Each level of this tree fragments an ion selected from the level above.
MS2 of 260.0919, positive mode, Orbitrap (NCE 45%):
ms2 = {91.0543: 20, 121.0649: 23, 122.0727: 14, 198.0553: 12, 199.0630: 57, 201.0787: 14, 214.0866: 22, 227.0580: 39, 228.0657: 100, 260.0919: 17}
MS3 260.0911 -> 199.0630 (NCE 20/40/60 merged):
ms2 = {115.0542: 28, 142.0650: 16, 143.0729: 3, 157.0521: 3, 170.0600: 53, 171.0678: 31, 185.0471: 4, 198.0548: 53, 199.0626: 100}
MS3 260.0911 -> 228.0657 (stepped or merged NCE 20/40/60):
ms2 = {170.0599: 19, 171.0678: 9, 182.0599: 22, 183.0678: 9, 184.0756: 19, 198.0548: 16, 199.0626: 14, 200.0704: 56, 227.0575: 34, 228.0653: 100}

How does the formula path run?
C14H14NO4+ -(C2H5O2)-> C12H9NO2+
C14H14NO4+ -(CH4O)-> C13H10NO3+
Q: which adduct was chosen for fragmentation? [M+H]+
Formula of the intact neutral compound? C14H13NO4
Molecular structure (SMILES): c1c(C)ccc(OC)c1-n1cc(C(=O)O)ccc1=O
Name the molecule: 1-(2-methoxy-5-methylphenyl)-6-oxo-1,6-dihydropyridine-3-carboxylic acid
